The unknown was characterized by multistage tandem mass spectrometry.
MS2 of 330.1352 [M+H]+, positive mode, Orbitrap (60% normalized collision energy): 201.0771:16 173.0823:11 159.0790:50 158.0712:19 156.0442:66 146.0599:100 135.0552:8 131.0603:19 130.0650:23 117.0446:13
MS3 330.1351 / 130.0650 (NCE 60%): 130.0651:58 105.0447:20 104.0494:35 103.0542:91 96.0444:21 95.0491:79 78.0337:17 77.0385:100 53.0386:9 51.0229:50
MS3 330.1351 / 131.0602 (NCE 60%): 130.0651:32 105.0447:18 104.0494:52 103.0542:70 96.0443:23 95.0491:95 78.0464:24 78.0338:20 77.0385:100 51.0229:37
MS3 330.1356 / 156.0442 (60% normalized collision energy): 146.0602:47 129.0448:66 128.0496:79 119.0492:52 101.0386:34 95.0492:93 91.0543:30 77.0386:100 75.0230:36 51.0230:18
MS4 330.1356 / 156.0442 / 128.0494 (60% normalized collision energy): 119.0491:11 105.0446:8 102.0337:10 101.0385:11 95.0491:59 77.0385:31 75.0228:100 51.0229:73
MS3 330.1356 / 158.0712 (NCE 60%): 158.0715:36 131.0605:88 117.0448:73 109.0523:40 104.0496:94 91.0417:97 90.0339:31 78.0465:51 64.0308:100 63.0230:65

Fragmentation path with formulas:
C19H16N5O+, minus C10H8N4O gives C9H8N+
C19H16N5O+, minus C9H10N4 gives C10H6NO+, minus CO gives C9H6N+
C19H16N5O+, minus C10H8N2O gives C9H8N3+
Q: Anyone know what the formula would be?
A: C19H15N5O
Q: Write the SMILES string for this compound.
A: O=C(NCc1ccnc(-n2ccnc2)c1)c1cncc2ccccc12
